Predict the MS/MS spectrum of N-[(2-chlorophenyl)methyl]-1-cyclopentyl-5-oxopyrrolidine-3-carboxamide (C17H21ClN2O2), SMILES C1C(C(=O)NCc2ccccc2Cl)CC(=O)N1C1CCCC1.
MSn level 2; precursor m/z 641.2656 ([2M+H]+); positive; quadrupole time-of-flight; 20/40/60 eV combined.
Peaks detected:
{"ms2": [[98.097, 26], [125.016, 18], [224.048, 11], [253.075, 20], [321.137, 100]]}
CCS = 251.5
